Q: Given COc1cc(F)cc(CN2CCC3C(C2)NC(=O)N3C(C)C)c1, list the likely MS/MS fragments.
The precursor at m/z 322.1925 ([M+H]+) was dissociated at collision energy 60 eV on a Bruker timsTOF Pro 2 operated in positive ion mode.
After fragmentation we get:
{83.030, 304} (C5H4F+);{85.041, 20} (C3H5N2O+);{89.039, 35};
{91.055, 237};{94.066, 24};{95.030, 92} (C6H4F+);
{96.038, 252} (C6H5F+);{109.046, 955} (C7H6F+);{124.033, 77};
{134.097, 27};{135.092, 22} (C8H11N2+);{139.056, 1000} (C8H8FO+)
